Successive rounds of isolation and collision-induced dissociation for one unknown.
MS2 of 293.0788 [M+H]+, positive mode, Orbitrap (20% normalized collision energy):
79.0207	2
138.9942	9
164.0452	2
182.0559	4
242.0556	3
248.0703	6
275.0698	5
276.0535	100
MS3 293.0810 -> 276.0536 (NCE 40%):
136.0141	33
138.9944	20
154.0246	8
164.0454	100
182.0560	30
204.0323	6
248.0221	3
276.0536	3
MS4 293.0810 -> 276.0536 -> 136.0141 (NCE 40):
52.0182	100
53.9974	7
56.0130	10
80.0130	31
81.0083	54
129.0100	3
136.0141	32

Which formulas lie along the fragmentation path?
C13H14ClN4O2+ -(H3N)-> C13H11ClN3O2+ -(C8H9Cl)-> C5H2N3O2+
1. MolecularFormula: C13H13ClN4O2
2. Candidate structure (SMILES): CCn1cc(NC(=O)c2ccc(Cl)cc2)c(C(N)=O)n1
